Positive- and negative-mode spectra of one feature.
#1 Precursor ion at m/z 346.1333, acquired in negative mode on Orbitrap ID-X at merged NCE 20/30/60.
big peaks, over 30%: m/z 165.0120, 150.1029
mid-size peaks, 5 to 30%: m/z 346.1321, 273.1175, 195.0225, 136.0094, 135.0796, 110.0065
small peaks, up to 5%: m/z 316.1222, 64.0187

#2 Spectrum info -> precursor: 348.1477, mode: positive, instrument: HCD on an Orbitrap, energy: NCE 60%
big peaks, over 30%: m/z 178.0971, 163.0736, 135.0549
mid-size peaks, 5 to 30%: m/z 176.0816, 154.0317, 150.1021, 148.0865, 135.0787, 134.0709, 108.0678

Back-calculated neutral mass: 347.1406 from 346.1333 as [M-H]-, 347.1404 from 348.1477 as [M+H]+.
1. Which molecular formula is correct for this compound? C16H21N5O2S
2. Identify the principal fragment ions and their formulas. from the [M+H]+ precursor, 178.0971 C9H12N3O+, 163.0736 C8H9N3O+, 135.0787 C7H9N3+, 135.0549 C7H7N2O+, 134.0709 C7H8N3+
3. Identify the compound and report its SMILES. Cc1ccc(NC(=O)NCc2nc3c(s2)COCC3)c(N(C)C)n1
